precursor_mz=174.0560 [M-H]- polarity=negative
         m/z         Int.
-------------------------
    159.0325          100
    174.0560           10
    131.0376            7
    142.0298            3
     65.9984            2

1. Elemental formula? C10H9NO2
2. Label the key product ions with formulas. 159.0325 C9H5NO2-, 131.0376 C8H5NO-
3. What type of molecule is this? Organoheterocyclic compounds > Isoquinolines and derivatives > Isoquinolones and derivatives
4. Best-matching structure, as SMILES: c1ccc2c(OC)c[nH]c(=O)c2c1
5. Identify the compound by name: 4-methoxy-2h-isoquinolin-1-one
6. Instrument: Orbitrap ID-X, MSn scans merged into one pseudo-MS2
7. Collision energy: NCE 20/30/40/60 merged
